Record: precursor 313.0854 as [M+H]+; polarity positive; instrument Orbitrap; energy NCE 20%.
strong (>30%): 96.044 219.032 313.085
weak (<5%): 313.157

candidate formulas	C16H13ClN4O (+1.1 ppm), C13H14ClFN4O2 (-2.6 ppm), C14H18ClN2O2P (-4.2 ppm), C14H17FN2OS2 (+4.8 ppm); 34 CHNOPSFCl formulas within 5 ppm
formula	C16H13ClN4O
fragments	219.032 C11H8ClN2O+
smiles	Cn1cc(C(=O)Nc2ccncc2)c(-c2ccccc2Cl)n1
